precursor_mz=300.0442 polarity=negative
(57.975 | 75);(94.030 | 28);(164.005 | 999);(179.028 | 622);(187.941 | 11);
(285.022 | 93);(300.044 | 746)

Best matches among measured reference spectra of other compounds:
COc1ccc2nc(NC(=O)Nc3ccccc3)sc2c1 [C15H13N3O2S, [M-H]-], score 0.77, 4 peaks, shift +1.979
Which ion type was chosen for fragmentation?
[M-H]-
Candidate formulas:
C9H12ClN7OS (+0.7 ppm), C14H11N3O3S (-2.1 ppm), C14H8F5NO (-3.7 ppm), C22H7NO (-4.3 ppm); 26 CHNOPSFCl formulas within 5 ppm
Formula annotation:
C14H11N3O3S
Peak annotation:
285.022 C13H7N3O3S-, 179.028 C8H7N2OS-, 164.005 C7H4N2OS-
Equivalents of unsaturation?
11
What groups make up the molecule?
carboxylic acid; methoxy; benzene ring; pyridine; thiazole
SMILES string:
COc1ccc2nc(Nc3ncccc3C(=O)O)sc2c1
Instrument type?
Orbitrap ID-X
Collision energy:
stepped or merged NCE 20/45/60
